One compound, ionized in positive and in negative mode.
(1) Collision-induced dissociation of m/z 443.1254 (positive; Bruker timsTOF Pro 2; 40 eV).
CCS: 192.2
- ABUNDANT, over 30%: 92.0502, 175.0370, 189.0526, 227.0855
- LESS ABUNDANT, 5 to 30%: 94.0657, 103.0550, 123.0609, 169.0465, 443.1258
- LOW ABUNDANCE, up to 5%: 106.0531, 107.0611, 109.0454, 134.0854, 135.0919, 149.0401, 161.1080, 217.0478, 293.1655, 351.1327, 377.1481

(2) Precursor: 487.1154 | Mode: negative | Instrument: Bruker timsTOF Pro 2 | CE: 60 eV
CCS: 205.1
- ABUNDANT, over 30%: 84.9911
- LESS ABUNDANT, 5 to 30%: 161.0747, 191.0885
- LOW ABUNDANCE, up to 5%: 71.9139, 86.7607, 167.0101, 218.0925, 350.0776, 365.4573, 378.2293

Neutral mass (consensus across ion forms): 442.1181 from 443.1254 as [M+H]+, 442.1172 from 487.1154 as [M+HCOO]-
1. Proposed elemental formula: C20H21F3N2O4S
2. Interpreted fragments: from the [M+H]+ precursor, 377.1481 C20H20F3N2O2+; 189.0526 C9H8F3O+; 175.0370 C8H6F3O+; 169.0465 C9H7F2O+; 149.0401 C9H6FO+
3. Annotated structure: O=C(CCc1ccccc1OC(F)(F)F)N(Cc1cccnc1)C1CCS(=O)(=O)C1
